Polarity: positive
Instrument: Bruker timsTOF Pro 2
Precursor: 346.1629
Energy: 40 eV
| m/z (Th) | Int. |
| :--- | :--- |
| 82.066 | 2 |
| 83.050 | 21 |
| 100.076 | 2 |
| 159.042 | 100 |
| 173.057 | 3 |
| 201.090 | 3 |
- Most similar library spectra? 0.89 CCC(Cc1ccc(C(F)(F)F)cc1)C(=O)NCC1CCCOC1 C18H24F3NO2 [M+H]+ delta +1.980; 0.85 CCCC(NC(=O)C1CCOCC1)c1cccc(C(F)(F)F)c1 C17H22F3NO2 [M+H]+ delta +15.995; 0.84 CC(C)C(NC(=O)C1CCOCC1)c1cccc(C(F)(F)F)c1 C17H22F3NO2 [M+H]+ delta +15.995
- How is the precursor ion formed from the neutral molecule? [M+H]+
- What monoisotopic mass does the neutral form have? 345.1552
- Molecular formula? C17H22F3NO3
- Assign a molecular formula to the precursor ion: C17H23F3NO3+
- Determine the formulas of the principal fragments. 159.042 C8H6F3+, 83.050 C5H7O+
- Top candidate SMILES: CCC(Cc1ccc(C(F)(F)F)cc1)C(=O)NCC1(O)CCOC1
